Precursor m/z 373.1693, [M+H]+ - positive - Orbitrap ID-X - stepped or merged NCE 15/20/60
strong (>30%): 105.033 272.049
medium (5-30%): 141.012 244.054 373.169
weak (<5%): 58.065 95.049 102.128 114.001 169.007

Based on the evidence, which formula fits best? C19H24N4O2S. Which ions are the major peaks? 272.049 C13H10N3O2S+; 244.054 C12H10N3OS+; 105.033 C7H5O+. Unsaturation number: 10. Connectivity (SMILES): CC(C)N(C(=O)CSc1ccc(NC(=O)c2ccccc2)nn1)C(C)C.
